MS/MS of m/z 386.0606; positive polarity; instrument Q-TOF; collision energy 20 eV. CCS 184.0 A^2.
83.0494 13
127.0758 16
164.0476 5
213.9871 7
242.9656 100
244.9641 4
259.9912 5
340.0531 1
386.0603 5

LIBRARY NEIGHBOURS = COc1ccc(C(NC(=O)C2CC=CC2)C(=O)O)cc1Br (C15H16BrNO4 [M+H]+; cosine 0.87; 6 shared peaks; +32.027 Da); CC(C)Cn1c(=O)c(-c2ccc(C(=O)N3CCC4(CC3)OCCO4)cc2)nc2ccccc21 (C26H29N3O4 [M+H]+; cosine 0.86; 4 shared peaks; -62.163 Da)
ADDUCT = [M+H]+
FORMULA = C16H20BrNO5
FRAGMENTS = 259.9912 C9H11BrNO3+; 242.9656 C9H8BrO3+; 213.9871 C8H9BrNO+; 127.0758 C7H11O2+; 83.0494 C5H7O+
SMILES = COc1ccc(C(NC(=O)CC2CCOCC2)C(=O)O)cc1Br
